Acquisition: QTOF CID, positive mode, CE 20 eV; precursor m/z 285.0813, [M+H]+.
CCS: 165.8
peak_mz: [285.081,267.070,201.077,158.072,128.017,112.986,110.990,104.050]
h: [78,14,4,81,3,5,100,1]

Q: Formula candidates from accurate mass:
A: C9H16O10 (-1.1 ppm), C14H12N4OS (+3.0 ppm), C13H17ClN2OS (-3.5 ppm), C10H20O5S2 (-4.2 ppm), C13H14ClFN2O2 (+4.4 ppm); 41 CHNOPSFCl formulas within 10 ppm
Q: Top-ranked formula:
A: C14H12N4OS
Q: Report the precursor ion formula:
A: C14H13N4OS+
Q: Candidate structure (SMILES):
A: c1(-c2n[nH]c(CNC(=O)c3cccs3)n2)ccccc1
Q: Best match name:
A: N-[(3-phenyl-1H-1,2,4-triazol-5-yl)methyl]thiophene-2-carboxamide
